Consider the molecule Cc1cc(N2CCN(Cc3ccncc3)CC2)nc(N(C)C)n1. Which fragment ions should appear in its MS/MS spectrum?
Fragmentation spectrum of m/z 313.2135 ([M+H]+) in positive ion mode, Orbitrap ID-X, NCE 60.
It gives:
80.0492/0.09, 92.0492/0.38, 95.0602/0.14, 106.0649/0.13, 135.0915/0.10, 136.0868/0.28, 137.0946/0.10, 138.1024/0.05, 151.1102/0.05, 152.1180/0.06, 153.1132/0.07, 165.1133/0.20, 166.1212/0.12, 179.1290/1.00, 193.1443/0.06, 205.1445/0.09
